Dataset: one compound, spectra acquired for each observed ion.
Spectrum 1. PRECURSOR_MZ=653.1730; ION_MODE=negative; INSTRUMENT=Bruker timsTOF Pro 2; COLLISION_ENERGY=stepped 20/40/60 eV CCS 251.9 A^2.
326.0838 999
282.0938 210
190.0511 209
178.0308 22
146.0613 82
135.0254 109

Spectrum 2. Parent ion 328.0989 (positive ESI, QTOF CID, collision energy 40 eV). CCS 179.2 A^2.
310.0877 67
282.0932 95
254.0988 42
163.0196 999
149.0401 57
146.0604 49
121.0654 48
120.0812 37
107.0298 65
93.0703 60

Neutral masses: 327.0901 from 653.1730 as [2M-H]-, 327.0916 from 328.0989 as [M+H]+.
Q: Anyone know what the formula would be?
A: C18H14FNO4
Q: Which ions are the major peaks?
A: from the [M+H]+ precursor, 310.0877 C18H13FNO3+; 282.0932 C17H13FNO2+; 163.0196 C9H4FO2+; 107.0298 C7H4F+; 93.0703 C7H9+
Q: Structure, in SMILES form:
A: Cc1cc(C)c(C(=O)O)cc1NC(=O)c1cc2cccc(F)c2o1
